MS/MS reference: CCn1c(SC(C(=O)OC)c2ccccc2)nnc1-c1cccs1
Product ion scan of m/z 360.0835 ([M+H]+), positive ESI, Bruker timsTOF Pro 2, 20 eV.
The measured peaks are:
strong (>30%): 360.085 [C17H18N3O2S2+] 149.060 [C9H9O2+] 121.065 [C8H9O+]
medium (5-30%): 300.063 [C15H14N3S2+] 211.024
weak (<5%): 328.058 [C16H14N3OS2+]
Collision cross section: 175.9
